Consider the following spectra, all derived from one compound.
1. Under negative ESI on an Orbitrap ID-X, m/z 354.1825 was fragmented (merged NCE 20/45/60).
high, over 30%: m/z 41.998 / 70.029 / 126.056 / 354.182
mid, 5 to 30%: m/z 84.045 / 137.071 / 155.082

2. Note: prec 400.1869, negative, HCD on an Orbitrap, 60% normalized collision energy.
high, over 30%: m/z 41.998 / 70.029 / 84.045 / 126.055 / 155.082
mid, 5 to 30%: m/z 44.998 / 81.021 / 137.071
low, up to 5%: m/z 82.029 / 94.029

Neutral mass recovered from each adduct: 355.1898 from 354.1825 as [M-H]-; 355.1887 from 400.1869 as [M+HCOO]-.
formula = C20H25N3O3
fragments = from the [M-H]- precursor, 155.082 C7H11N2O2-, 126.056 C6H8NO2-, 84.045 C4H6NO-, 70.029 C3H4NO-, 41.998 CNO-
smiles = CC1(C(=O)NC2CC(=O)N(C3CC3c3ccccc3)C2)CCC(=O)NC1
